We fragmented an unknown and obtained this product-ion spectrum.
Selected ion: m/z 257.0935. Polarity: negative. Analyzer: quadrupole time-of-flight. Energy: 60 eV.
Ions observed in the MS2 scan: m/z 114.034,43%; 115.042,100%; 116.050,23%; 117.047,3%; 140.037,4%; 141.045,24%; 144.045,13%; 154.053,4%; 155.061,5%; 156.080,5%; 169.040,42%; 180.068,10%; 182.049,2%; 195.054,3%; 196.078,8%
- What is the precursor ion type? [M-H]-
- What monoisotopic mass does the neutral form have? 258.1004
- Formula, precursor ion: C14H13N2O3-
- Interpret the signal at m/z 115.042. C8H5N-
- Anyone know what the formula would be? C14H14N2O3
- What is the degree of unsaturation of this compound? 9
- Does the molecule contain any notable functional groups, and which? carboxylic acid, amide, benzene ring, indole
- Assigned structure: C1CC1N(CC(=O)O)C(=O)c1ccc2[nH]ccc2c1
